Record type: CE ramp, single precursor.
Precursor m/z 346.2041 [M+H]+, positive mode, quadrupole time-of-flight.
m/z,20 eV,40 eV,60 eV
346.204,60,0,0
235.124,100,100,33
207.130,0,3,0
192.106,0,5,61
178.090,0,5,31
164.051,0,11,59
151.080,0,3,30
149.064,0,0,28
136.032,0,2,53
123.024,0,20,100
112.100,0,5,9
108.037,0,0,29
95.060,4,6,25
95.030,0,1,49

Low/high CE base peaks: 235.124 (C13H16FN2O+) / 123.024 (C7H4FO+).
formula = C18H24FN5O
smiles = CCN1CCN(c2ccc(C(=O)NCc3nccn3C)cc2F)CC1
